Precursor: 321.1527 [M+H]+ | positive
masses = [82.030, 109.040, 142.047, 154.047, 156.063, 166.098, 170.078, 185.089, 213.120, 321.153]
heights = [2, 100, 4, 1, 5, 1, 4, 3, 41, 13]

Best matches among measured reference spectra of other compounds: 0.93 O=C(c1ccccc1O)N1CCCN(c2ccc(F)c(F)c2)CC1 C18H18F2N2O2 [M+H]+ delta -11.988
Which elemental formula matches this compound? C16H18F2N4O
Number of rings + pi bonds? 9
Structure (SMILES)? Cc1[nH]ncc1C(=O)N1CCCN(c2ccc(F)c(F)c2)CC1
Instrument: Bruker timsTOF Pro 2
Energy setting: stepped 20/40/60 eV
CCS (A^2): 171.3
